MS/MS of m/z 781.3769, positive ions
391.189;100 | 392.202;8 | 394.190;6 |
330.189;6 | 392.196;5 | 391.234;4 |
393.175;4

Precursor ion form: [2M+H]+. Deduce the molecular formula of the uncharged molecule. C18H26N6O2S. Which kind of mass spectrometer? Bruker timsTOF Pro 2. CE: 20 eV. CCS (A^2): 279.7.
